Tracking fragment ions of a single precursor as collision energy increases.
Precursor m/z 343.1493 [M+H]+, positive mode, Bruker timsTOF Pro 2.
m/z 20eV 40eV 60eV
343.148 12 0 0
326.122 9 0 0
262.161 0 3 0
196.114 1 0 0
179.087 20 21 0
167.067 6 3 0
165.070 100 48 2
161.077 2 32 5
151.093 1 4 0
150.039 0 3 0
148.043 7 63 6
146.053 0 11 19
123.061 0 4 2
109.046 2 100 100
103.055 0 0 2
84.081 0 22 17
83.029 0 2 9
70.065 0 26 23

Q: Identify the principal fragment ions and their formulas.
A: 179.087 C11H12FO+; 161.077 C11H10F+; 148.043 C5H10NO2S+; 146.053 C10H7F+; 109.046 C7H6F+; 84.081 C5H10N+; 70.065 C4H8N+
Q: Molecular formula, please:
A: C16H23FN2O3S
Q: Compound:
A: {1-[4-(3-fluorophenyl)-3-methylbutanoyl]pyrrolidin-2-yl}methanesulfonamide
Q: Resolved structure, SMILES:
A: C(C)(CC(=O)N1CCCC1CS(N)(=O)=O)Cc1cccc(F)c1
